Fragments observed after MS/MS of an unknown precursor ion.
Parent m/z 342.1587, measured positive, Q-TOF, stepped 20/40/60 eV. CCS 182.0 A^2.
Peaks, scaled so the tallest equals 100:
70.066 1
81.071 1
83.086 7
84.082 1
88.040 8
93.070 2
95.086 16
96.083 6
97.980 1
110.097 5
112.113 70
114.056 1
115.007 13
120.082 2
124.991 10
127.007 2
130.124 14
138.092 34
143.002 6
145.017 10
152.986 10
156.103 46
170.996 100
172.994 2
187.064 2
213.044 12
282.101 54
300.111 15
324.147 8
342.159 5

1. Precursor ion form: [M+H]+
2. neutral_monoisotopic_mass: 341.1506
3. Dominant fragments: 282.101 C13H17ClN3O2+; 170.996 C6H4ClN2O2+; 112.113 C7H14N+
4. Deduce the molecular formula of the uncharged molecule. C16H24ClN3O3
5. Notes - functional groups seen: alcohol, urea, pyridine, aryl chloride
6. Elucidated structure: CC(C)Oc1ncc(Cl)cc1NC(=O)N1CCCC(C)(O)CC1
